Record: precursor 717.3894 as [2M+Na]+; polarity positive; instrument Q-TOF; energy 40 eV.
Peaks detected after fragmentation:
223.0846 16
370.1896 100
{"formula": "C22H25N3O", "smiles": "C#CCCCC(=O)Nc1ncccc1CN1CCc2ccccc2CC1"}
